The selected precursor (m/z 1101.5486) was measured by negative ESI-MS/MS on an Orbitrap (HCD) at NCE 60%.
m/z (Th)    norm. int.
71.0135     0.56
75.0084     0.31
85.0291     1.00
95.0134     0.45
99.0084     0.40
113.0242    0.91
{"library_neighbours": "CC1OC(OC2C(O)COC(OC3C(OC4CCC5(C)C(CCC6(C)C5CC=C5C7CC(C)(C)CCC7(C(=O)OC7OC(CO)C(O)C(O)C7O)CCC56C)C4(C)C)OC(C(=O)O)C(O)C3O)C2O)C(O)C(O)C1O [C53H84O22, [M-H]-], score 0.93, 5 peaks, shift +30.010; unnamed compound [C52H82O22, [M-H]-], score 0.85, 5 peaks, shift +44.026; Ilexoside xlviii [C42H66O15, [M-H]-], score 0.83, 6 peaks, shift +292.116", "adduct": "[M-H]-", "formula": "C54H86O23", "fragments": "113.0242 C5H5O3-; 85.0291 C4H5O2-; 71.0135 C3H3O2-", "smiles": "CC1OC(OC2C(C(=O)O)OC(OC3CCC4(C)C(CCC5(C)C4CC=C4C6CC(C)(C)CCC6(C(=O)OC6OC(CO)C(O)C(O)C6O)CCC45C)C3(C)C)C(OC3OC(CO)C(O)C(O)C3O)C2O)C(O)C(O)C1O", "reported_from": "Schefflera arboricola"}
